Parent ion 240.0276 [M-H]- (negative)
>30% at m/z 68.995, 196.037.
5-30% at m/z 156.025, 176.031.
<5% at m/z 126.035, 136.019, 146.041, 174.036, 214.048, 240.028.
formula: C11H6F3NO2
precursor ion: C11H5F3NO2-
groups: carboxylic acid, benzene ring, pyridine, trifluoromethyl
smiles: c1cccc2c(C(F)(F)F)c(C(=O)O)cnc12
name: 4-(trifluoromethyl)quinoline-3-carboxylic Acid
instrument: Orbitrap ID-X, MSn scans merged into one pseudo-MS2
collision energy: merged NCE 15/20/40/60
